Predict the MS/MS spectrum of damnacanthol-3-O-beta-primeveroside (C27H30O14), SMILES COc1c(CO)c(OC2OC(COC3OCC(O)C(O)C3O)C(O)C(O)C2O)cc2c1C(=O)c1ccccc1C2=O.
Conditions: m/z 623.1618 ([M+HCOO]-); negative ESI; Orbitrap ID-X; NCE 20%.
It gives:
|Ion m/z|Int.|assignment|
|-----|-----|-----|
|89.024|2|C3H5O3-|
|149.046|3|C5H9O5-|
|253.050|16|C15H9O4-|
|283.060|100|C16H11O5-|
